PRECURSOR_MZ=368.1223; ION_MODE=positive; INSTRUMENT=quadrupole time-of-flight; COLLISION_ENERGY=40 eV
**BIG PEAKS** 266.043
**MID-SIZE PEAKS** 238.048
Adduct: [M+H]+
Formula: C17H16F3N3O3
Smiles: CN(C)C(=O)CNC(=O)c1ccc(Oc2ccc(C(F)(F)F)cn2)cc1
